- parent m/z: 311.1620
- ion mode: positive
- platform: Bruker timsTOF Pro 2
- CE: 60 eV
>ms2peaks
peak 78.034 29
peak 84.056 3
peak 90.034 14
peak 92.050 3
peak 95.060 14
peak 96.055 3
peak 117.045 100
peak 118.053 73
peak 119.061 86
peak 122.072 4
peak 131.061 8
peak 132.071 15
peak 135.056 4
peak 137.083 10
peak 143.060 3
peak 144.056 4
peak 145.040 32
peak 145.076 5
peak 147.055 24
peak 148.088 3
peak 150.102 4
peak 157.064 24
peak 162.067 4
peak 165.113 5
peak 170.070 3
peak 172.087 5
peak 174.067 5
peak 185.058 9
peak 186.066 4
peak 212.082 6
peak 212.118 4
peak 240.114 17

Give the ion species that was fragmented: [M+H]+
Neutral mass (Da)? 310.1542
Q: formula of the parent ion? C16H19N6O+
Fragment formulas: 145.040 C8H5N2O+, 119.061 C7H7N2+, 118.053 C7H6N2+, 117.045 C7H5N2+, 78.034 C5H4N+
For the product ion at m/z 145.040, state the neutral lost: C8H14N4
Which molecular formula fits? C16H18N6O
Which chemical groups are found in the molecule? amide; pyridine; piperidine; imidazole
Identify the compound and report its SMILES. Cc1nc(C2CCCCN2C(=O)c2ccc3nccn3c2)n[nH]1
